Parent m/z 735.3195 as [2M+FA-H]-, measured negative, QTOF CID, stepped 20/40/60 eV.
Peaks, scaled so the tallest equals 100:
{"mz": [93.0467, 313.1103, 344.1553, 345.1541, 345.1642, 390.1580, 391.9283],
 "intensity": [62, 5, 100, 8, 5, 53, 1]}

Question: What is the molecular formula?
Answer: C17H23N5OS
Question: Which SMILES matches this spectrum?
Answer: Cc1nc(CN2CCC(CNC(=O)Nc3cccnc3)CC2)cs1
Question: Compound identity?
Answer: 3-({1-[(2-methyl-1,3-thiazol-4-yl)methyl]piperidin-4-yl}methyl)-1-(pyridin-3-yl)urea
